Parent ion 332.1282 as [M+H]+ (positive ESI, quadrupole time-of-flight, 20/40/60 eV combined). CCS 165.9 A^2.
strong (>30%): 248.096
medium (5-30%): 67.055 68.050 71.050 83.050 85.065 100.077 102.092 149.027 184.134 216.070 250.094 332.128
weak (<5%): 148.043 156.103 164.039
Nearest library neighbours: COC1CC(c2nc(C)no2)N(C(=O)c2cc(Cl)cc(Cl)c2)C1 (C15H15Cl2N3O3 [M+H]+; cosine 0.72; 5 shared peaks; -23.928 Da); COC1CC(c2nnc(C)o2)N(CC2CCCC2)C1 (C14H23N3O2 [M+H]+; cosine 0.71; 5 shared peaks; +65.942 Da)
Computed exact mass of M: 331.1202
Suggest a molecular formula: C13H21N3O5S
Main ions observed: 248.096 C10H18NO4S+; 216.070 C9H14NO3S+; 149.027 C5H9O3S+; 102.092 C5H12NO+; 100.077 C5H10NO+
Which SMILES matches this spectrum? c1(C2CC(OC)CN2S(=O)(=O)CC2CCCO2)nc(C)no1
